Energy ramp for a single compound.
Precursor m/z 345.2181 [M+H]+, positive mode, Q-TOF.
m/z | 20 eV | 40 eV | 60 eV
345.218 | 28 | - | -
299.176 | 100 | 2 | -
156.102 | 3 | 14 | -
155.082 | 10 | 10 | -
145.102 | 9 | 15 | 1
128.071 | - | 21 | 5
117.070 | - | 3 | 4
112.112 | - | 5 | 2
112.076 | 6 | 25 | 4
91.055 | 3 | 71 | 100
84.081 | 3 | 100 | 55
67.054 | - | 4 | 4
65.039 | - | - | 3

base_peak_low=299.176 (C18H23N2O2+); base_peak_high=91.055 (C7H7+)
{"fragments": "299.176 C18H23N2O2+, 156.102 C8H14NO2+, 155.082 C7H11N2O2+, 145.102 C11H13+, 128.071 C6H10NO2+, 112.076 C6H10NO+, 91.055 C7H7+, 84.081 C5H10N+", "formula": "C20H28N2O3", "smiles": "CCOC(=O)N1CCCC(C(=O)NCC2(c3ccccc3)CCC2)C1"}
